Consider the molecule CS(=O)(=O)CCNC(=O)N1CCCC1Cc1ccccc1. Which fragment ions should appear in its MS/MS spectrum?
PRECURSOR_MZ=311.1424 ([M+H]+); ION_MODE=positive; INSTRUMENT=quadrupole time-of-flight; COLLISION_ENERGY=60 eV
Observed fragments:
<mzs>91.055 117.070 128.056 170.097 115.055 188.108 142.068 130.076 105.071 129.069 146.061 168.081</mzs>
<intensities>100 29 27 24 22 8 7 7 6 5 5 5</intensities>
<annotation>"C7H7+" "C9H9+" "" "C12H12N+" "C9H7+" "C12H14NO+" "" "C10H10+" "C8H9+" "C10H9+" "C9H8NO+" "C12H10N+"</annotation>
CCS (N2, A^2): 165.1
